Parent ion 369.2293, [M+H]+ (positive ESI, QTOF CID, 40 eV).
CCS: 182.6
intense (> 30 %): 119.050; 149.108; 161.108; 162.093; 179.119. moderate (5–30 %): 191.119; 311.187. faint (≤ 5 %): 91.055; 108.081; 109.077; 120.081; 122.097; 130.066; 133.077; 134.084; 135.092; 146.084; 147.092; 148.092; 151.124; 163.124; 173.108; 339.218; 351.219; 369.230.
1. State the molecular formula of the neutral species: C21H28N4O2
2. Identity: N,N-dimethyl-3-({1-methyl-1,5,6,7-tetrahydrospiro[imidazo[4,5-c]pyridine-4,4'-oxan]-5-yl}methyl)benzamide
3. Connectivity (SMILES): CN(C)C(=O)c1cccc(CN2CCc3c(ncn3C)C23CCOCC3)c1
